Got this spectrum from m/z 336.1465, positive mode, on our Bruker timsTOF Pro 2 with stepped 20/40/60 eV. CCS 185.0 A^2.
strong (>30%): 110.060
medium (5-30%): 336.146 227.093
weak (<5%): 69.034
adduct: [M+H]+
neutral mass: 335.1382
precursor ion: C18H18N5O2+
fragments: 227.093 C12H11N4O+, 110.060 C6H8NO+
formula: C18H17N5O2
rdbe: 13
groups: benzene ring, pyrazole, pyrimidine
smiles: Cc1ccccc1-n1ncc2c(=O)n(Cc3nc(C)c(C)o3)cnc21
name: 5-[(4,5-dimethyl-1,3-oxazol-2-yl)methyl]-1-(2-methylphenyl)-1H,4H,5H-pyrazolo[3,4-d]pyrimidin-4-one
